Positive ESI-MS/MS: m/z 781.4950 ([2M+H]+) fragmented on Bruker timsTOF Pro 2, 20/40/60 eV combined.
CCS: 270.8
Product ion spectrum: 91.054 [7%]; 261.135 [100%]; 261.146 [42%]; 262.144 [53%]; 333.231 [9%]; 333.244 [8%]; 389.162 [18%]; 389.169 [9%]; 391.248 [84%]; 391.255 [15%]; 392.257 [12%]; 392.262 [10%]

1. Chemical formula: C24H30N4O
2. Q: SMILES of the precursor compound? Cc1ccc(-c2nn(Cc3ccccc3)cc2CNC2CCOC(CN)C2)cc1
